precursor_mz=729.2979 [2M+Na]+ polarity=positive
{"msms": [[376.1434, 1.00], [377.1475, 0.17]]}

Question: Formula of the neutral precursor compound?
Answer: C20H20FN3O2
Question: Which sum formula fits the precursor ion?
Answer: C40H40F2N6NaO4+
Question: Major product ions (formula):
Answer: 376.1434 C20H20FN3NaO2+
Question: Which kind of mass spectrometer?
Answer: Bruker timsTOF Pro 2
Question: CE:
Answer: 40 eV
Question: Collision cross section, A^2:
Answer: 260.9
